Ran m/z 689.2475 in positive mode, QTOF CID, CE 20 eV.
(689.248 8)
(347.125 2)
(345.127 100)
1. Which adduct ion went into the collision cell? [2M+H]+
2. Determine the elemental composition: C18H20N2O3S
3. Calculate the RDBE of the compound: 10
